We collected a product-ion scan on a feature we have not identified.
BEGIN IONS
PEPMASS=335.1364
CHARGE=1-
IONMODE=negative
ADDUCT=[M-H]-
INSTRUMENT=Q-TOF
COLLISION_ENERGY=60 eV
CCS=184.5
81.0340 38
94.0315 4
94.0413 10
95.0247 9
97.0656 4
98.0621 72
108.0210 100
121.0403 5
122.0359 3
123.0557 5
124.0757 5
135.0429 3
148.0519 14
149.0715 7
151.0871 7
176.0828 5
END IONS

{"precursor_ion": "C15H19N4O5-", "formula": "C15H20N4O5", "rdbe": "8", "smiles": "n1(CC(=O)N2CCOCC2)cc(NC(=O)C2(C(=O)O)CCC2)cn1", "name": "1-({1-[2-(morpholin-4-yl)-2-oxoethyl]-1H-pyrazol-4-yl}carbamoyl)cyclobutane-1-carboxylic acid"}
